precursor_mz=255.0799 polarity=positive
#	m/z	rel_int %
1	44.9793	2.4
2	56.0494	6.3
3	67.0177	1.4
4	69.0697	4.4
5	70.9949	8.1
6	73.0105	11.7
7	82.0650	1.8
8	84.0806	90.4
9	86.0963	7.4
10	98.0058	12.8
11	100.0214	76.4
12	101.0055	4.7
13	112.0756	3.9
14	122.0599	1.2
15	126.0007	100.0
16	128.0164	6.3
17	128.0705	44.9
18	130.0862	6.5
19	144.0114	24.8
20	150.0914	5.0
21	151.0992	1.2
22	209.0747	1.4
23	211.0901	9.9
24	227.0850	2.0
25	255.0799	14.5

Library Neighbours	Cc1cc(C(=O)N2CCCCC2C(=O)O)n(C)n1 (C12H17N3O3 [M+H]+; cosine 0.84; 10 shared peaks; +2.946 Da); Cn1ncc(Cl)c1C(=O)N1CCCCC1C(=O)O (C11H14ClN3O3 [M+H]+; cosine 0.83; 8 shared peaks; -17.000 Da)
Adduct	[M+H]+
Neutral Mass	254.0725
Formula	C11H14N2O3S
Fragments	126.0007 C5H4NOS+, 100.0214 C4H6NS+, 84.0806 C5H10N+
Diagnostic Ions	84.0806 = tetrahydropyridinium (piperidine type)
Rdbe	6
Groups	carboxylic acid; amide; piperidine; thiazole
Smiles	Cc1ncsc1C(=O)N1CCCCC1C(=O)O
Instrument	Orbitrap ID-X
Collision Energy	NCE 45
